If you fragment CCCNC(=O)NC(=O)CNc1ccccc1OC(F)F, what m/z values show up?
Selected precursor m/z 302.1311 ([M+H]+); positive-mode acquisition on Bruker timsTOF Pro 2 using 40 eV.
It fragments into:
large (>30%): 124.0562 [C7H7FN+]	152.0513. medium (5-30%): 77.0389 [C6H5+]	101.0348 [C3H5N2O2+]	120.0449 [C7H6NO+]	132.0447 [C8H6NO+]	143.0822 [C6H11N2O2+]	177.0660 [C9H9N2O2+].
CCS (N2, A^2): 169.1
